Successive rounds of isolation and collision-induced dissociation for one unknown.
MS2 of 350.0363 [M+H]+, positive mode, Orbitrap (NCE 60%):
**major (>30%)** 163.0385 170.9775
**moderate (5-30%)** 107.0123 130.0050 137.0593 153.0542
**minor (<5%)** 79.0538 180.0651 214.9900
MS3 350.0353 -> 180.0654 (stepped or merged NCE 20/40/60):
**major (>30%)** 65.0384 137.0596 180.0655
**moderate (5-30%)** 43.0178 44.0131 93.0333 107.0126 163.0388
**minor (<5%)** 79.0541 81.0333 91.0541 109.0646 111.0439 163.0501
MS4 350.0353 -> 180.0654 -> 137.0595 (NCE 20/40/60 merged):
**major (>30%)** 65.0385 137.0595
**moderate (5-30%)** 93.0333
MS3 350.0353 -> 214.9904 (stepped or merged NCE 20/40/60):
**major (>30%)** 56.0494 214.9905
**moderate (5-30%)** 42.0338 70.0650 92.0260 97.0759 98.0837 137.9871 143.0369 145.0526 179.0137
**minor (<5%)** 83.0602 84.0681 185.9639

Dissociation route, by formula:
C15H13ClN3O3S+ -(C6H3ClN2S)-> C9H10NO3+ -(CHNO)-> C8H9O2+
FORMULA: C15H12ClN3O3S
SMILES: O=C(NC(=S)Nc1ccc(Cl)cn1)c1ccc2c(c1)OCCO2
